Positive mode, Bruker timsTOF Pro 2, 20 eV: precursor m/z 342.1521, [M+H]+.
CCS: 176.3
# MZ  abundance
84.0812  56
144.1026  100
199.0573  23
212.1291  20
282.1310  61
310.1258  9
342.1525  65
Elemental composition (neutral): C17H21F2NO4. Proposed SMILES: COC(=O)C1(C)CCCN1C(=O)CCCOc1ccc(F)cc1F. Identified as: methyl (2S)-1-[4-(2,4-difluorophenoxy)butanoyl]-2-methylpyrrolidine-2-carboxylate.
